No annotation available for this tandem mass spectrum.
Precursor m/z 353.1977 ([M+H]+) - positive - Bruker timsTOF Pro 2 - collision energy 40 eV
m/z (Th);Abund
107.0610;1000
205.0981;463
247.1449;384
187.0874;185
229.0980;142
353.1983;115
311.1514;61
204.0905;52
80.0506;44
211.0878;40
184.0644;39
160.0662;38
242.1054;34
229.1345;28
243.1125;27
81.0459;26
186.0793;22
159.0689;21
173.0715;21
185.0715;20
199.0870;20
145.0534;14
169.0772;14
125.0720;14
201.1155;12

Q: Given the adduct [M+H]+, what is the neutral mass? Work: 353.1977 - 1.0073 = 352.1904 Da.
Of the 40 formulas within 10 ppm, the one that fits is C20H24N4O2 (+1.4 ppm, RDBE 11).
How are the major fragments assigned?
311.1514 C17H19N4O2+, loss of propene (C3H6)
247.1449 C14H19N2O2+, loss of C6H6N2
229.0980 C13H13N2O2+, loss of C7H12N2
187.0874 C11H11N2O+, loss of C9H14N2O
107.0610 C6H7N2+, loss of C14H18N2O2
Candidate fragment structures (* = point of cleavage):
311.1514 *Oc1cccc2c(N3CCOC(Cn4cccn4)C3)ccnc12
247.1449 *OCCN(*)c1ccnc2c(OCCC)cccc12
229.0980 *Oc1cccc2c(N3CCOC(*)C3)ccnc12
107.0610 *CC(*)Cn1cccn1
Formula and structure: C20H24N4O2; CCCOc1cccc2c(N3CCOC(Cn4cccn4)C3)ccnc12
